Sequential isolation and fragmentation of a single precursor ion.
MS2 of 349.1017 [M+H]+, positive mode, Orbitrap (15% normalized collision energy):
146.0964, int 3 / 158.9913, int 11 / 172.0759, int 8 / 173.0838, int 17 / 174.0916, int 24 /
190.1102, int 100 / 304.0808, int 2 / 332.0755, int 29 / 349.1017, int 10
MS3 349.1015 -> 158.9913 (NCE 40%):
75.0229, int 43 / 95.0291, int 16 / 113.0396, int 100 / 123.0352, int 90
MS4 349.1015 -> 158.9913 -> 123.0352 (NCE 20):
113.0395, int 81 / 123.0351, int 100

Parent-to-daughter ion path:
C17H18FN2O3S+ -(C11H14N2O)-> C6H4FO2S+
Question: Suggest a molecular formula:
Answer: C17H17FN2O3S
Question: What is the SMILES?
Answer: Fc1ccc(S(=O)(=O)NC2CCC(=O)NC2c2ccccc2)cc1
